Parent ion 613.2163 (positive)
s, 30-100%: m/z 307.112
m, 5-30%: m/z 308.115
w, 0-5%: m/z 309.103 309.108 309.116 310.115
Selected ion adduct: [2M+H]+. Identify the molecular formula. C15H18N2O3S. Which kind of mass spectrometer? Bruker timsTOF Pro 2. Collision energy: 20 eV. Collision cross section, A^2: 234.4.
